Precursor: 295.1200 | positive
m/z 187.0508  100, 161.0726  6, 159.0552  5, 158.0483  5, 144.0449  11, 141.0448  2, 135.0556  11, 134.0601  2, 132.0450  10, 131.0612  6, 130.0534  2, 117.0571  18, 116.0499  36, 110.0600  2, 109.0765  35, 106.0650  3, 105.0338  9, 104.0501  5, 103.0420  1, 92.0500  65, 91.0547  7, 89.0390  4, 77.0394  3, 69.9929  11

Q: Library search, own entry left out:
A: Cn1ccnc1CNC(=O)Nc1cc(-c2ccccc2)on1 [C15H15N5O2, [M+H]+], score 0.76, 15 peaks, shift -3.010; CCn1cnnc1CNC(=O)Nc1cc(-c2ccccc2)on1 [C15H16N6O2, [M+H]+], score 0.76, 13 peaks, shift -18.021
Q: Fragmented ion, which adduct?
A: [M+H]+
Q: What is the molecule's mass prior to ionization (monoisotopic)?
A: 294.1117
Q: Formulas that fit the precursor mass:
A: C16H14N4O2 (+3.6 ppm), C8H19ClN8S (-5.0 ppm), C15H18O6 (+8.1 ppm), C13H20F2O3S (+8.8 ppm), C13H15F5N2 (-9.6 ppm); 33 CHNOPSFCl formulas within 10 ppm
Q: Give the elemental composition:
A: C16H14N4O2
Q: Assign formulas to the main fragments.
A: 187.0508 C10H7N2O2+, 117.0571 C8H7N+, 116.0499 C8H6N+, 109.0765 C6H9N2+, 92.0500 C6H6N+
Q: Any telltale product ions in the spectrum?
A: 77.0394 = phenyl
Q: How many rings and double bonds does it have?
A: 12
Q: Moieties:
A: urea; benzene ring; pyridine
Q: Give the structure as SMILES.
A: n1oc(-c2ccccc2)cc1NC(=O)NCc1ccccn1
Q: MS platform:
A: Bruker timsTOF Pro 2
Q: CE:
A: 40 eV
Q: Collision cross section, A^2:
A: 172.8
